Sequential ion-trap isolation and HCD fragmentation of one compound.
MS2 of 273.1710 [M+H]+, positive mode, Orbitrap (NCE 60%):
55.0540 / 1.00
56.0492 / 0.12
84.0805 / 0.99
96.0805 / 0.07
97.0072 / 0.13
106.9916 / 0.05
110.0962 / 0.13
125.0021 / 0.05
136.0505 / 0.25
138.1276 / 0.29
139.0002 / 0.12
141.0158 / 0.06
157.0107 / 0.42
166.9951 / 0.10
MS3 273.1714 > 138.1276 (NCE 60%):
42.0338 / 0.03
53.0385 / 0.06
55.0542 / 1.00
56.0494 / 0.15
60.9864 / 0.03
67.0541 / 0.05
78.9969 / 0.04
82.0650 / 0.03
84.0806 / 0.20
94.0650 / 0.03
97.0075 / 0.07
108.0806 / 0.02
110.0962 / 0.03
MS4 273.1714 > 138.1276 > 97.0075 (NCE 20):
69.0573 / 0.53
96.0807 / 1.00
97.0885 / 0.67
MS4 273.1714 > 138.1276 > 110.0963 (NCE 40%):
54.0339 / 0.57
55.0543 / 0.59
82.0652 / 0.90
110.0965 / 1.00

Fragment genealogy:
C15H21N4O+ -(C6H5N3O)-> C9H16N+ -(CH15N)-> C8H+
C15H21N4O+ -(C6H5N3O)-> C9H16N+ -(C2H4)-> C7H12N+
{"formula": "C15H20N4O", "smiles": "O=c1[nH]c2cccnc2n1C1CCCN(CC2CC2)C1"}
